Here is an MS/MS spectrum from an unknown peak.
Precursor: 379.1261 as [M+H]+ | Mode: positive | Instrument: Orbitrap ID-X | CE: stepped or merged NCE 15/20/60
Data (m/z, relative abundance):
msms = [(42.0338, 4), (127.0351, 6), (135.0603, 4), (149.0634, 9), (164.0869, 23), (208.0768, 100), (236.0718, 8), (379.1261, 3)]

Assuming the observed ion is [M+H]+, M is 379.1261 - 1.0073 = 378.1188 Da.
Even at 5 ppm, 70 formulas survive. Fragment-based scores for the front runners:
C17H19F5N2S -0.2 ppm, 100%
C16H22Cl2F2N4 -0.4 ppm, 100%
C15H16F2N8S +0.4 ppm, 100%
C19H17F3N2O3 -0.8 ppm, 100%
C22H16F2N2O2 +2.2 ppm, 100%
Equally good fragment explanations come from C19H17F3N2O3 and C17H19F5N2S. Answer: C19H17F3N2O3, with -0.8 ppm error and RDBE 11.
Breaking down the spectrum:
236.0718 C12H11FNO3+, loss of C7H7F2N
208.0768 C11H11FNO2+, loss of C8H7F2NO
164.0869 C10H11FN+, loss of C9H7F2NO3
149.0634 C9H8FN+, loss of C10H10F2NO3
135.0603 C9H8F+, loss of C10H10F2N2O3
127.0351 C7H5F2+, loss of C12H13FN2O3
42.0338 C2H4N+, loss of C17H14F3NO3
Rough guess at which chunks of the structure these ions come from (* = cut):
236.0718 *C(=O)C1c2cc(F)ccc2CCN1C(=O)OC
208.0768 *C1c2cc(F)ccc2CCN1C(=O)OC
149.0634 *C1c2cc(F)ccc2CCN1*
127.0351 *Cc1c(F)cccc1F
The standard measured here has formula C19H17F3N2O3 and structure COC(=O)N1CCc2ccc(F)cc2C1C(=O)NCc1c(F)cccc1F.
